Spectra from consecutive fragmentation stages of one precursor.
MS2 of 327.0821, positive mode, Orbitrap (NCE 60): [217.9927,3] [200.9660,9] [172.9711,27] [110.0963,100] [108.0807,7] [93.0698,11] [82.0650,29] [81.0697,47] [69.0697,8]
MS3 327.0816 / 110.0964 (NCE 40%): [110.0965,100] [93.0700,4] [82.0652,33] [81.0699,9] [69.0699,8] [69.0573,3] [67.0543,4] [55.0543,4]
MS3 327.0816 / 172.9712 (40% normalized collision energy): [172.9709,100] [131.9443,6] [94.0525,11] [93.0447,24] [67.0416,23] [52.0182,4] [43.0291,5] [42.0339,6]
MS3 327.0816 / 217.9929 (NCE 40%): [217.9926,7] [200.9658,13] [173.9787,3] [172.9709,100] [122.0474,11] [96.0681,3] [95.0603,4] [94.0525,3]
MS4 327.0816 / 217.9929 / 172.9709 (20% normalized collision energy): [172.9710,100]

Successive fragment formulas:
C13H20BrN4O+, minus C6H8BrN3O gives C7H12N+
C13H20BrN4O+, minus C8H14N2O gives C5H6BrN2+
C13H20BrN4O+, minus C7H11N gives C6H9BrN3O+, minus CH3NO gives C5H6BrN2+
adduct: [M+H]+
formula: C13H19BrN4O
smiles: C1CCC2(NC(=O)Cc3c(Br)cnn3C)CCNC12
